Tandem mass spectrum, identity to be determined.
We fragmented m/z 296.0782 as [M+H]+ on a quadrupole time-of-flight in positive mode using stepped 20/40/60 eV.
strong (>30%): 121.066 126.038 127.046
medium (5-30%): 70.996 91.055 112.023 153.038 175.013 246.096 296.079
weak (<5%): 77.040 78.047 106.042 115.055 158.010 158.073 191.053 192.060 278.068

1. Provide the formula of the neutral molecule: C14H17NO2S2
2. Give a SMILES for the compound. CCc1nc(CS(=O)Cc2cccc(OC)c2)cs1
